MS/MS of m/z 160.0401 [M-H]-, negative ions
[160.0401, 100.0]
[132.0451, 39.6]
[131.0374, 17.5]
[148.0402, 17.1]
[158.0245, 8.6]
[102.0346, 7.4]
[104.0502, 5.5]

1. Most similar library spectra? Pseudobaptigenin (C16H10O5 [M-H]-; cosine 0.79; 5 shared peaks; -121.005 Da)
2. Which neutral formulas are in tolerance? C9H7NO2 (-1.9 ppm), C4H8ClN5 (+3.4 ppm)
3. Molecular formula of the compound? C9H7NO2
4. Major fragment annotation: 132.0451 C8H6NO-; 131.0374 C8H5NO-; 102.0346 C7H4N-
5. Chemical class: Organoheterocyclic compounds > Indoles and derivatives > Hydroxyindoles
6. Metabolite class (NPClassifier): Alkaloids > Tryptophan alkaloids
7. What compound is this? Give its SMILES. O=Cc1c[nH]c2cccc(O)c12
8. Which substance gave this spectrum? 4-hydroxy-1H-indole-3-carbaldehyde
9. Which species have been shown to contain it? Arabidopsis thaliana
10. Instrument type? Orbitrap ID-X
11. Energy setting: NCE 20/45/60 merged
